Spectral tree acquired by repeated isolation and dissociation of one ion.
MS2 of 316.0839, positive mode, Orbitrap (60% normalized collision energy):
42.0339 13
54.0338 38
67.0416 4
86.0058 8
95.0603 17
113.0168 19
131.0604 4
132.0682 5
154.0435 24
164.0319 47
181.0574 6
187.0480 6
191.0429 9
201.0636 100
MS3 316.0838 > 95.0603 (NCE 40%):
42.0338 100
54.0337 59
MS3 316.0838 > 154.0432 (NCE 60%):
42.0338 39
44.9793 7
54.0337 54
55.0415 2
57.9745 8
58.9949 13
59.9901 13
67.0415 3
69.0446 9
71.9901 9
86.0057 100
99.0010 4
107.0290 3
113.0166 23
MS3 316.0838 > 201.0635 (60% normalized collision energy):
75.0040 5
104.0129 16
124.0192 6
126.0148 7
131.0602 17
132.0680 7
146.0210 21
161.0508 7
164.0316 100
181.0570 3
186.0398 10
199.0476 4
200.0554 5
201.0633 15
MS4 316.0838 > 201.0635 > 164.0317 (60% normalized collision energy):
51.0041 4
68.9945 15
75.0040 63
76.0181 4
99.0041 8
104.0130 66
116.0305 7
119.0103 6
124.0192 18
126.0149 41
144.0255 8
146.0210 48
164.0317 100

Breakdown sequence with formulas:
C12H13F3N5S+ -(C7H6F3N3S)-> C5H7N2+
C12H13F3N5S+ -(C6H5F3N2)-> C6H8N3S+
C12H13F3N5S+ -(C3H5N3S)-> C9H8F3N2+ -(FH4N)-> C9H4F2N+
1. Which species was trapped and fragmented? [M+H]+
2. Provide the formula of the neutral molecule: C12H12F3N5S
3. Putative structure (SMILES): Cc1nnc(N2CC(Nc3ccc(C(F)(F)F)cn3)C2)s1
